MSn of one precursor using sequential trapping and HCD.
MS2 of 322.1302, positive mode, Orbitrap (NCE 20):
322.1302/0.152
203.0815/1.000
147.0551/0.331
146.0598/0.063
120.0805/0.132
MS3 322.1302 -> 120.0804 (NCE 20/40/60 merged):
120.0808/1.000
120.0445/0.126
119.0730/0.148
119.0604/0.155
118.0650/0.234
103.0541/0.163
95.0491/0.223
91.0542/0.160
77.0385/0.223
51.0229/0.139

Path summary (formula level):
C17H16N5O2+ -(C9H6N4O2)-> C8H10N+
Question: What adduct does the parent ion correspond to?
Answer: [M+H]+
Question: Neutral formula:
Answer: C17H15N5O2
Question: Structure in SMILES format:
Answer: O=c1n(CC(=O)N2CCc3ccccc32)nnn1-c1ccccc1
